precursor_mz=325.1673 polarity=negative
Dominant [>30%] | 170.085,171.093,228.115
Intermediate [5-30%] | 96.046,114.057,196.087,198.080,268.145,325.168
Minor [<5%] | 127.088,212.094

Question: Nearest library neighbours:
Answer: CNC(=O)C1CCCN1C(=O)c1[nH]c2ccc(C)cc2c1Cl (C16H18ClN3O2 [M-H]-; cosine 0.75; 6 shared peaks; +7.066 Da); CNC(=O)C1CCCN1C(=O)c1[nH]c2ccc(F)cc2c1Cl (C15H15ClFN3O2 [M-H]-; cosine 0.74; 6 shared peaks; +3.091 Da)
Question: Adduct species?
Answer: [M-H]-
Question: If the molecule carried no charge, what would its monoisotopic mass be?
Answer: 326.1743
Question: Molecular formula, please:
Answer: C18H22N4O2
Question: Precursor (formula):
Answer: C18H21N4O2-
Question: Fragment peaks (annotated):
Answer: 228.115 C13H14N3O-; 171.093 C11H11N2-; 170.085 C11H10N2-
Question: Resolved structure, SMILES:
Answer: Cc1cccc(-c2nc(C(=O)N3CC(=O)N(C)C(C)C3)c(C)[nH]2)c1
Question: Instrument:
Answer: Bruker timsTOF Pro 2
Question: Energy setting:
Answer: 40 eV
Question: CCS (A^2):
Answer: 184.8
